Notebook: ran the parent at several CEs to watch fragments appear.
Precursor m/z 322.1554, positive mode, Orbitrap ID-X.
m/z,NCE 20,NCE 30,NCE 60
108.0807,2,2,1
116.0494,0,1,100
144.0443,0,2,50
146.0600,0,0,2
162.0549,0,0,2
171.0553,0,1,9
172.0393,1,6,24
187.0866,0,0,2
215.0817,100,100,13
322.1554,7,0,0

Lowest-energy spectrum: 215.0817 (C12H11N2O2+) on top. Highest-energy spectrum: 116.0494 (C8H6N+) on top.
Adduct: [M+H]+
Formula: C19H19N3O2
Smiles: N(CCN(C)c1ccccc1)C(=O)c1cc(=O)[nH]c2ccccc12
